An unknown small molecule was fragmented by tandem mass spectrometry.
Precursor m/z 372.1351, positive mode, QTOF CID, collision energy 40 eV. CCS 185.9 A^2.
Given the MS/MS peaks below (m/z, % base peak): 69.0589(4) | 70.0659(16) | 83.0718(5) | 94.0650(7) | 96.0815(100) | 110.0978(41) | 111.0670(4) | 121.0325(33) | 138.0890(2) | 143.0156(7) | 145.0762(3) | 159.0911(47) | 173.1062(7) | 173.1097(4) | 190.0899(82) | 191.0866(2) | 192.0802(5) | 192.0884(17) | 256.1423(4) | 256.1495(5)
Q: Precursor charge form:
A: [M+Na]+
Q: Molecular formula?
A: C17H23N3O3S
Q: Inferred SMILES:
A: Cc1ccc(-c2noc(CN(C(C)CS(C)(=O)=O)C3CC3)n2)cc1
Q: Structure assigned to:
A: N-(1-methanesulfonylpropan-2-yl)-N-{[3-(4-methylphenyl)-1,2,4-oxadiazol-5-yl]methyl}cyclopropanamine
